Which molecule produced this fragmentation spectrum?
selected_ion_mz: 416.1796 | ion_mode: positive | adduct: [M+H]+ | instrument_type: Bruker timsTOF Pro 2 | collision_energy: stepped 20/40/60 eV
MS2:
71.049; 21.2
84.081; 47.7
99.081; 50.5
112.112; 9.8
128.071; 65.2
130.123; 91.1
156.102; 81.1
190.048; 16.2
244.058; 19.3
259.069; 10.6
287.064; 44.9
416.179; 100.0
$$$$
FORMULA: C19H24F3N3O4
SMILES: CCOC1CC(N(C)C(=O)NC2CCN(c3cccc(OC(F)(F)F)c3)C2=O)C1
